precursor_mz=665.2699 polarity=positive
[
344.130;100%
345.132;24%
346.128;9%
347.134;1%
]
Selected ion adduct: [2M+Na]+. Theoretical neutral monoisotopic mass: 321.1399. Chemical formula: C17H23NO3S. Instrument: Bruker timsTOF Pro 2. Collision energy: 40 eV. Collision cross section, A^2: 261.9.
